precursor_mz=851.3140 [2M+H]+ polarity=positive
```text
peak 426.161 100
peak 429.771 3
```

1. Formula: C21H23N5O3S
2. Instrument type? Bruker timsTOF Pro 2
3. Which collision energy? 40 eV
4. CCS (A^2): 292.9
